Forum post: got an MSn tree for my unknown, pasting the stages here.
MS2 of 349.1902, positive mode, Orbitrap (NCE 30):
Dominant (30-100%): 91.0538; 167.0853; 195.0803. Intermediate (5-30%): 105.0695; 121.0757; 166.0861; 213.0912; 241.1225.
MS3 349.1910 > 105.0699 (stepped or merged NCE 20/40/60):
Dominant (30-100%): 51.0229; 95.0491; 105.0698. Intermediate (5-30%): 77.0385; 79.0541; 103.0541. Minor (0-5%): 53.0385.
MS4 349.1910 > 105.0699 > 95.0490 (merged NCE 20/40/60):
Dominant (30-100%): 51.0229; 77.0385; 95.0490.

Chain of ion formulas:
C22H25N2O2+ -(C14H16N2O2)-> C8H9+
1. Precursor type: [M+H]+
2. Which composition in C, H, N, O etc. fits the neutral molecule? C22H24N2O2
3. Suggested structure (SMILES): CCOC(=O)c1cnc2c(C)cc(C)cc2c1NCCc1ccccc1
